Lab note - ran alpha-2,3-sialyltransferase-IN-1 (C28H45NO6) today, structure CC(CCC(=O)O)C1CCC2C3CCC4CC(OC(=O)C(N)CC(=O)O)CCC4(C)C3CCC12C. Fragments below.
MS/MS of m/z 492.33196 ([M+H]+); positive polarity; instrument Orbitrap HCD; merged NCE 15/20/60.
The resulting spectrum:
strong: 134.04474 [C4H8NO4+]. medium: 74.02347 [C2H4NO2+], 81.06970 [C6H9+], 88.03913 [C3H6NO2+], 95.08535 [C7H11+], 107.08541 [C8H11+], 121.10111 [C9H13+], 135.11684 [C10H15+]. weak: 46.02867 [CH4NO+], 109.10106 [C8H13+], 116.03410 [C4H6NO3+], 359.29547 [C24H39O2+].
